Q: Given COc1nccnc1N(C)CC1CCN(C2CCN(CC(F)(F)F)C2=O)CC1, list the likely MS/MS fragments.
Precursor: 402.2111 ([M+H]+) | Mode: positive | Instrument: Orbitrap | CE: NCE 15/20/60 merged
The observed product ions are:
# Large, 30-100%
263.1367 [C12H18F3N2O+]
# Medium, 5-30%
402.2091,195.0742 [C7H10F3N2O+],167.0793 [C6H10F3N2+]
# Small, 0-5%
126.0526 [C4H7F3N+],124.1121 [C8H14N+],97.0886 [C6H11N+],82.0651 [C5H8N+],69.0699 [C5H9+],56.0495 [C3H6N+]
